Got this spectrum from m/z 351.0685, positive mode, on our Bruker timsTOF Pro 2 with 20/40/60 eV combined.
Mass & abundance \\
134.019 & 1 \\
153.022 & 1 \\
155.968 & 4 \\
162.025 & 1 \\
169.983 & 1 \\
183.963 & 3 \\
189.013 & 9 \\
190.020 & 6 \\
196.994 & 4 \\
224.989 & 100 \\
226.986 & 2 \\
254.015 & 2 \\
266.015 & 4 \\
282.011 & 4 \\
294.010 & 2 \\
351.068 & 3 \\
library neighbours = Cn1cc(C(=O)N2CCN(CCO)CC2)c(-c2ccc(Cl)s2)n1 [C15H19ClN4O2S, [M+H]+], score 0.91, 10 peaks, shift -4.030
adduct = [M+H]+
neutral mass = 350.0604
candidate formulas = C12H16ClFN4O3S (-1.0 ppm), C15H15ClN4O2S (+2.3 ppm), C11H23ClO6S2 (-3.5 ppm), C9H17ClF2N4O4S (-4.2 ppm); 133 CHNOPSFCl formulas within 10 ppm
formula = C15H15ClN4O2S
smiles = Cn1cc(C(=O)N2CC(=O)N(C3CC3)C2)c(-c2ccc(Cl)s2)n1
